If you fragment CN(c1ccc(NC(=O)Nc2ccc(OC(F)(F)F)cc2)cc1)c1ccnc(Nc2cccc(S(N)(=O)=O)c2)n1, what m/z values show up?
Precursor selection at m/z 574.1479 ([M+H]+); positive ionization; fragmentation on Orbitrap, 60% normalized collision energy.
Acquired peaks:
66.034 12
83.060 9
119.060 8
132.056 9
158.071 17
170.071 53
172.087 27
182.071 17
183.056 17
183.079 28
223.062 7
224.070 8
273.114 17
290.141 23
291.124 7
299.093 16
300.089 12
301.096 14
314.104 7
316.120 100
